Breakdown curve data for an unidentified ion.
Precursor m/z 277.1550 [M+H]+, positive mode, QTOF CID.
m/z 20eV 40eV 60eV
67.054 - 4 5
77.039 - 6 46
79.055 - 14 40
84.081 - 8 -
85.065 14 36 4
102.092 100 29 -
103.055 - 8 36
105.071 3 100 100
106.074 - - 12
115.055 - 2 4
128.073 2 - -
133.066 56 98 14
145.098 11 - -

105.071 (C8H9+) becomes the base peak at high energy, while 102.092 (C5H12NO+) holds that role at low energy.
For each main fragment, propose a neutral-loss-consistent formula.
145.098 C6H13N2O2+; 133.066 C9H9O+; 105.071 C8H9+; 103.055 C8H7+; 102.092 C5H12NO+; 85.065 C5H9O+; 79.055 C6H7+; 77.039 C6H5+
Which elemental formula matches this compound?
C15H20N2O3
Molecular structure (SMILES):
N(C(=O)NCC1CCCO1)C1CCOc2ccccc21
